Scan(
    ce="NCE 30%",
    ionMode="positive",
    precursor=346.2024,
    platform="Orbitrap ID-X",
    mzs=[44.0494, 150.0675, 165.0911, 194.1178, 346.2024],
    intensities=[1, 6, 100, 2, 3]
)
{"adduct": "[M+H]+", "candidate_formulas": "C21H23N5 (-0.6 ppm), C20H27NO4 (+3.2 ppm), C18H24FN5O (-4.0 ppm), C10H25F2N7O4 (+4.4 ppm), C10H26ClF2N9 (-4.8 ppm); 15 CHNOPSFCl formulas within 5 ppm", "formula": "C20H27NO4", "smiles": "OC(CNCCc1ccc(OC)c(OC)c1)COc1cccc(C)c1", "name": "Bevantolol"}
